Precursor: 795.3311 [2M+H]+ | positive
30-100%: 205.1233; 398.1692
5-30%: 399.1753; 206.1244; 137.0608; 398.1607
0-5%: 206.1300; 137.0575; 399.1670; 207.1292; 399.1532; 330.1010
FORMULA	C19H22F3N3O3
PRECURSOR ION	C38H45F6N6O6+
GROUPS	amide, methoxy, benzene ring, pyrazole, trifluoromethyl
NAME	N-{[3-(cyclopentyloxy)-4-methoxyphenyl]methyl}-1-(2,2,2-trifluoroethyl)-1H-pyrazole-4-carboxamide
SMILES	COc1ccc(CNC(=O)c2cnn(CC(F)(F)F)c2)cc1OC1CCCC1
INSTRUMENT	Bruker timsTOF Pro 2
COLLISION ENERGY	20/40/60 eV combined
CCS	270.2
